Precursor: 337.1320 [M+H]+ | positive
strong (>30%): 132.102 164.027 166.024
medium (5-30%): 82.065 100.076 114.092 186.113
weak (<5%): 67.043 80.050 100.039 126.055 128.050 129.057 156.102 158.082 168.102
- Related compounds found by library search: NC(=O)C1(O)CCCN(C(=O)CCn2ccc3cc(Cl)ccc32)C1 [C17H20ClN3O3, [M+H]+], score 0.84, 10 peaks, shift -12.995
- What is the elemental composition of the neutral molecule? C17H21ClN2O3
- State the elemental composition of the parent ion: C17H22ClN2O3+
- Total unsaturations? 8
- Functional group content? amide, alcohol, methoxy, benzene ring, indole, pyrrolidine, aryl chloride
- Structure, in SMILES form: COC1CC(CO)N(C(=O)CCn2ccc3cc(Cl)ccc32)C1
- Instrument: Bruker timsTOF Pro 2
- Which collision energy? 40 eV
- Collision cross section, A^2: 170.5
